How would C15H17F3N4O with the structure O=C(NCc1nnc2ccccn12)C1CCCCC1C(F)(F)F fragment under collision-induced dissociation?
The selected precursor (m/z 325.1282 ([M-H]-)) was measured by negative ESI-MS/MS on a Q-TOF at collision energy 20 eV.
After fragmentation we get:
**large (over 30%)** 265.1105 [C15H13N4O-], 325.1286 [C15H16F3N4O-]
**medium (5 to 30%)** 238.0989 [C14H12N3O-], 285.1154 [C15H14FN4O-], 305.1225 [C15H15F2N4O-]
**small (up to 5%)** 173.0466 [C8H5N4O-], 237.1166, 247.0986
CCS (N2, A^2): 169.7
